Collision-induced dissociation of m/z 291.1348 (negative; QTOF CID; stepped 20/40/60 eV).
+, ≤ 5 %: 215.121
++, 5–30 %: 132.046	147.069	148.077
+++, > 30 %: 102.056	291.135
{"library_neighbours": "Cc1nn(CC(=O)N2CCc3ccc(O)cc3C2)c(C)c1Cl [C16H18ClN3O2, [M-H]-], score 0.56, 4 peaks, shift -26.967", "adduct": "[M-H]-", "formula": "C15H20N2O4", "smiles": "COC(=O)C(C)(C)NC(=O)Cc1ccc(NC(C)=O)cc1", "name": "methyl 2-[2-(4-acetamidophenyl)acetamido]-2-methylpropanoate"}
